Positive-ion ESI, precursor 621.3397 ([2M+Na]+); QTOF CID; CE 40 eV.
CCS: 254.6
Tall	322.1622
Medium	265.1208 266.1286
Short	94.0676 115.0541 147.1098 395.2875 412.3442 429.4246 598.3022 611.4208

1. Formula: C16H21N5O
2. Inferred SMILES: CC1CCCC(NC(=O)c2cccc(-n3cnnn3)c2)C1C
